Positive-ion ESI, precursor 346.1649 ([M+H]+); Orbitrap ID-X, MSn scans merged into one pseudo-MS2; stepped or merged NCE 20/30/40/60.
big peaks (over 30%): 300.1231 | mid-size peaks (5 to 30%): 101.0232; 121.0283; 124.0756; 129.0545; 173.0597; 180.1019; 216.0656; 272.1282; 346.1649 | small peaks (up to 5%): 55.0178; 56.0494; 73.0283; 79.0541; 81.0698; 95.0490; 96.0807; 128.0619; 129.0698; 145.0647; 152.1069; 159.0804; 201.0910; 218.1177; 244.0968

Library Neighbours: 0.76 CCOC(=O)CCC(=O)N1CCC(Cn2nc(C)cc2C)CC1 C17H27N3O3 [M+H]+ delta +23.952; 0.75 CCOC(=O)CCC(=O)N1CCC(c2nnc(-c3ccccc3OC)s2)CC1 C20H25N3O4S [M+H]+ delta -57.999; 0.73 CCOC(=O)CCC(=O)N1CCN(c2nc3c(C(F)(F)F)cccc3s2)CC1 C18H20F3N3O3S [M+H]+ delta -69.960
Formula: C19H23NO5
Fragments: 300.1231 C17H18NO4+, 272.1282 C16H18NO3+, 121.0283 C7H5O2+
Smiles: c1ccc2c(c1)C(=O)CC1(CCN(C(=O)CCC(=O)OCC)CC1)O2
